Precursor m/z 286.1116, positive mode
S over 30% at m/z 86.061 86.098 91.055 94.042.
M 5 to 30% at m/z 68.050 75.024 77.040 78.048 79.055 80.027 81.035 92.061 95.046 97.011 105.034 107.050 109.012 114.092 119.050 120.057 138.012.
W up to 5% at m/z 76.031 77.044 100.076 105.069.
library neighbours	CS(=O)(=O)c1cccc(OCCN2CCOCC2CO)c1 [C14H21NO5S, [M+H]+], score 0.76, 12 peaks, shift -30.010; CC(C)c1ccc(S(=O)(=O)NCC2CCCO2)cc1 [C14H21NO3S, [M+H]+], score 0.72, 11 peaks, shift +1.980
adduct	[M+H]+
neutral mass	285.1035
formula	C13H19NO4S
fragments	94.042 C6H6O+; 91.055 C7H7+; 86.098 C5H12N+; 86.061 C4H8NO+; 77.040 C6H5+
smiles	CCCNC(=O)C(C)Oc1ccc(S(C)(=O)=O)cc1
instrument	Bruker timsTOF Pro 2
collision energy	60 eV
ccs	175.0
